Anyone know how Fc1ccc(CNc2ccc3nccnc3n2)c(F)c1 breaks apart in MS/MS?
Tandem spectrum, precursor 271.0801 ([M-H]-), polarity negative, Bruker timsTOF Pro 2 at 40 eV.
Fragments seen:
73.0094 9
93.0154 100
113.0222 48
120.0262 9
223.0549 10
224.0630 6
CCS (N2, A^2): 159.2
